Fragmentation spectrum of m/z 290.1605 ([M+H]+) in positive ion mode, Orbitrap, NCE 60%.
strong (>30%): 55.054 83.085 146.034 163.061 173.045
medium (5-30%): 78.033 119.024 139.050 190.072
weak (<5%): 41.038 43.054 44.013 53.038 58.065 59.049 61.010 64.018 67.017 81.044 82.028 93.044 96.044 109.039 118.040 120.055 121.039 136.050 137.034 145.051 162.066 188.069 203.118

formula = C14H19N5O2
fragments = 173.045 C8H5N4O+; 119.024 C6H3N2O+; 83.085 C6H11+; 78.033 C5H4N+; 55.054 C4H7+
smiles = CC(C)(O)C(C)(C)NC(=O)c1ccc(-n2cncn2)nc1
